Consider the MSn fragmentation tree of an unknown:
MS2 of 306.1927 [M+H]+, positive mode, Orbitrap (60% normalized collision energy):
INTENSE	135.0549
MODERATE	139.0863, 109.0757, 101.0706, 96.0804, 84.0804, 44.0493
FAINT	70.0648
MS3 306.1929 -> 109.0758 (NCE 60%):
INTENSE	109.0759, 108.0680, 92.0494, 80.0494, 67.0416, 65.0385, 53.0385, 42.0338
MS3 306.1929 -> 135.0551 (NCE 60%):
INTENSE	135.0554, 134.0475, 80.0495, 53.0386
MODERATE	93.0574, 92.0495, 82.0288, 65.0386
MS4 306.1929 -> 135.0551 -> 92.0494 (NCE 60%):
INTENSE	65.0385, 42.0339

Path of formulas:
C15H24N5O2+ -(C9H15N3O2)-> C6H9N2+
C15H24N5O2+ -(C8H17N3O)-> C7H7N2O+ -(CHNO)-> C6H6N+
formula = C15H23N5O2
smiles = CNC(=O)CN1CCC(NC(=O)Nc2ccnc(C)c2)CC1
